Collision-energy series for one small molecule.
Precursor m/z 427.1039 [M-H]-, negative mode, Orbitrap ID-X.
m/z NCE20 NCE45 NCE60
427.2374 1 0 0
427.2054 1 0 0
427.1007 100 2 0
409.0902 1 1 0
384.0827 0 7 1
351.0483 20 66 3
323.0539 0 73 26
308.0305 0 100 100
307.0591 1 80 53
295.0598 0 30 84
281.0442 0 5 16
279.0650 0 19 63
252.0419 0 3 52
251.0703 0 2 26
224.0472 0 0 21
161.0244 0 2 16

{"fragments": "351.0483 C19H11O7-, 323.0539 C18H11O6-, 308.0305 C17H8O6-, 307.0591 C18H11O5-, 295.0598 C17H11O5-, 281.0442 C16H9O5-, 279.0650 C17H11O4-, 252.0419 C15H8O4-", "formula": "C22H20O9", "class": "Organoheterocyclic compounds > Benzopyrans > 1-benzopyrans", "smiles": "O=c1c2c(O)c3c(cc2oc2c(C(O)CC(C)(C)O)ccc(O)c12)OC1OC=CC31O"}
